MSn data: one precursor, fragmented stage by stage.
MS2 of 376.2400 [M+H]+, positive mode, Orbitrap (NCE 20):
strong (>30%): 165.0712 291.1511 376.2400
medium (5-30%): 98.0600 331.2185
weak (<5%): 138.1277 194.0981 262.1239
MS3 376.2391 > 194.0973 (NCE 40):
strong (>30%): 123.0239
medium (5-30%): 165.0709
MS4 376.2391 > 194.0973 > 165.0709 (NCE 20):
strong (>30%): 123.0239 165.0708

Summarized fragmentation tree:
C21H31FN3O2+ -(C10H18N2O)-> C11H13FNO+ -(CH3N)-> C10H10FO+
FORMULA: C21H30FN3O2
CLASS: Organic oxygen compounds > Organooxygen compounds > Carbonyl compounds
SMILES: c1cc(C(=O)CCCN2CCC(C(N)=O)(N3CCCCC3)CC2)ccc1F
NAME: Pipamperone
